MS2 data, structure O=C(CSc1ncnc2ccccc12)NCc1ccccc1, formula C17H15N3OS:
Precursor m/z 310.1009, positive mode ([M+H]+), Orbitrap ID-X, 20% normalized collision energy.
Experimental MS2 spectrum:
dominant, above 30% of base peak at m/z 310.101 [C17H16N3OS+] / 203.027 [C10H7N2OS+].
intermediate, 5-30% at m/z 177.048 [C9H9N2S+].
minor, below 5% at m/z 131.060 [C8H7N2+] / 91.054 [C7H7+].
